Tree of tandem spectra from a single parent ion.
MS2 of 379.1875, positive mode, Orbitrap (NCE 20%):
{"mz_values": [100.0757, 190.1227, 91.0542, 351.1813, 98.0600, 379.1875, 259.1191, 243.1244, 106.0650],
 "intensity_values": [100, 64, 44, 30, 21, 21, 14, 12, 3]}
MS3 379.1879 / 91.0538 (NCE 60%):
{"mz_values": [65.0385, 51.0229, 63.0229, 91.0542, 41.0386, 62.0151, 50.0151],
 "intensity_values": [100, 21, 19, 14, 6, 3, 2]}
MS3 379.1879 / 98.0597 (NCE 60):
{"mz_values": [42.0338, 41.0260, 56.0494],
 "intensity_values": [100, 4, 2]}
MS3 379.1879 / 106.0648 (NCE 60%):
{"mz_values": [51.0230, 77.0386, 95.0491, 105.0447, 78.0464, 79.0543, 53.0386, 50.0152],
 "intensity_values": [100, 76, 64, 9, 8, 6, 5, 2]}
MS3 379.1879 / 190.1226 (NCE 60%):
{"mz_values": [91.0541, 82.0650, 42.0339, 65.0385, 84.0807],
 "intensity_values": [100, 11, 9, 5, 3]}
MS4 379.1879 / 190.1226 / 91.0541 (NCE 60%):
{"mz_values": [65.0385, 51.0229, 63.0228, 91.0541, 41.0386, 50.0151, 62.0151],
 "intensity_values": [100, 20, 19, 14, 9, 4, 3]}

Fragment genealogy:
C20H23N6O2+, minus C13H16N6O2 gives C7H7+
C20H23N6O2+, minus C15H15N5O gives C5H8NO+
C20H23N6O2+, minus C13H15N5O2 gives C7H8N+
C20H23N6O2+, minus C8H7N5O gives C12H16NO+, minus C5H9NO gives C7H7+
How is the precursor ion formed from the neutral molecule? [M+H]+. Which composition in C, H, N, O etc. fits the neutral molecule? C20H22N6O2. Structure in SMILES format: O=C(CN1CCC(OCc2ccccc2)C1)Nc1cccc(-c2nn[nH]n2)c1. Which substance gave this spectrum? 2-[3-(benzyloxy)pyrrolidin-1-yl]-N-[3-(2H-1,2,3,4-tetrazol-5-yl)phenyl]acetamide.
